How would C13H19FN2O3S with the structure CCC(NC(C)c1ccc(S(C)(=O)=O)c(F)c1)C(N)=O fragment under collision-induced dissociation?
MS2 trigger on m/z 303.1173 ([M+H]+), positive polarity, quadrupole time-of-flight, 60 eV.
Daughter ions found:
91.054   100 = C7H7+
109.045   76 = C7H6F+
139.056   28
95.030   19 = C6H4F+
111.061   17
101.039   17 = C8H5+
119.050   11
121.045   10 = C8H6F+
96.036   10 = C6H5F+
122.052   9 = C8H7F+
65.039   7
75.023   6 = C6H3+
83.029   2
Collision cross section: 172.2
